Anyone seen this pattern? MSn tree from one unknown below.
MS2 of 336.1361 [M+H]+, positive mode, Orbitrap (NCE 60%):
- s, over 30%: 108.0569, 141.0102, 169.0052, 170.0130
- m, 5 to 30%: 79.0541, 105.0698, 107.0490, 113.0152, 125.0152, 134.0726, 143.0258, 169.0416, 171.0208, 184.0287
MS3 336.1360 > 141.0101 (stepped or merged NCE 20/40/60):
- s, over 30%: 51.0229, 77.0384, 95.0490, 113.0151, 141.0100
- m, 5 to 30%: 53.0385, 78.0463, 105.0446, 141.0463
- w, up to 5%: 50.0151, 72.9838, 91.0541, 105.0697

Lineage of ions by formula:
C18H23ClNO3+ -(C11H17NO2)-> C7H6ClO+
What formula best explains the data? C18H22ClNO3
Structure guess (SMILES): CCOc1c(CNCC(O)c2ccccc2)cc(Cl)cc1OC
Compound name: 2-[(5-chloro-2-ethoxy-3-methoxybenzyl)amino]-1-phenylethanol
